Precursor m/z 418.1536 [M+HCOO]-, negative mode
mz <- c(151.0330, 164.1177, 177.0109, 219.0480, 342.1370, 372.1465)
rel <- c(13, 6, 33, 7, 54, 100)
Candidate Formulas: C20H24ClN3O2 (-0.8 ppm), C14H29Cl2N3O4 (+5.1 ppm), C12H22F3N5O5 (-5.1 ppm), C13H27NO11 (-8.1 ppm), C10H21F2N7O6 (+8.7 ppm); 73 CHNOPSFCl formulas within 10 ppm
Formula: C20H24ClN3O2
Fragments: 372.1465 C20H23ClN3O2-, 342.1370 C19H21ClN3O-, 177.0109 C10H6ClO-, 164.1177 C9H14N3-, 151.0330 C9H8Cl-
Smiles: c1cc(Cl)ccc1C1CC1C(=O)NC1CCOC1c1c(C)nn(C)c1C
Instrument: Bruker timsTOF Pro 2
Collision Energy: 40 eV
Ccs: 203.7
